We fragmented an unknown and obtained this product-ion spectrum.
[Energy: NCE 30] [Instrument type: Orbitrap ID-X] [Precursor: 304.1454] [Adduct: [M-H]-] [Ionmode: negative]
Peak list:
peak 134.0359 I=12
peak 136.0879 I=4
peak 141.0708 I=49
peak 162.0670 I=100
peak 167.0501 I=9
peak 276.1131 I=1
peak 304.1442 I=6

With [M-H]- as the ion type, we get M = 304.1454 + 1.0073 = 305.1527.
There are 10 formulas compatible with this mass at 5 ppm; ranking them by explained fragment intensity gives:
C9H17F2N9O +0.9 ppm, 100%
C19H19N3O -0.4 ppm, 99%
C16H20FN3O2 -4.2 ppm, 99%
C7H22F2N7O2P -4.6 ppm, 90%
Fragment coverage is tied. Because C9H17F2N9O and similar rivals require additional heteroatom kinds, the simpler C19H19N3O is chosen (-0.4 ppm; RDBE 12).
Formulas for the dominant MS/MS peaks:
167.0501 C12H7O-, loss of C7H11N3
162.0670 C8H8N3O-, loss of C11H10
141.0708 C11H9-, loss of C8H9N3O
136.0879 C7H10N3-, loss of C12H8O
134.0359 C6H4N3O-, loss of C13H14
Structural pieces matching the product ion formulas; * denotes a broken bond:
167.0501 *C(=O)Cc1ccc2ccccc2c1
162.0670 *C(=O)Nc1cc(C2CCC2)[nH]n1
141.0708 *Cc1ccc2ccccc2c1
136.0879 *Nc1cc(C2CCC2)[nH]n1
Compound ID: CDK5 inhibitor 20-223; molecular formula C19H19N3O; SMILES O=C(Cc1ccc2ccccc2c1)Nc1cc(C2CCC2)[nH]n1
